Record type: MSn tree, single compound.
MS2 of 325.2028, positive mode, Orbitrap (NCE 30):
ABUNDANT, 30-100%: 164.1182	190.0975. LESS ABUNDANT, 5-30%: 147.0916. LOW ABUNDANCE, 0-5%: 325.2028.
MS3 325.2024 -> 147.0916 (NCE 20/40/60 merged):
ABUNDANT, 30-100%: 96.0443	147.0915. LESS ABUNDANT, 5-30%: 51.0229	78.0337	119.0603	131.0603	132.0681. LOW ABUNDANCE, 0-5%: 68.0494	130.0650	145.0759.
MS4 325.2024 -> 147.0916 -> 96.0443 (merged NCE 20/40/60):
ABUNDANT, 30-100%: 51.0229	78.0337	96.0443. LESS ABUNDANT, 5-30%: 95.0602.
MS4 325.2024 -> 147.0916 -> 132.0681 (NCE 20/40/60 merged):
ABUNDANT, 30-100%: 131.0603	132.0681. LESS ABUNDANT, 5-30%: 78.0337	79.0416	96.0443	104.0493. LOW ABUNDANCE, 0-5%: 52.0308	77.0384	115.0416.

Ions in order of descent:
C19H25N4O+ -(C10H14N2O)-> C9H11N2+ -(CH3)-> C8H8N2+
Ionization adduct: [M+H]+. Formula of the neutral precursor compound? C19H24N4O. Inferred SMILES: O=C(NCCCc1ccccc1)NC1CCN(c2ccccn2)C1.
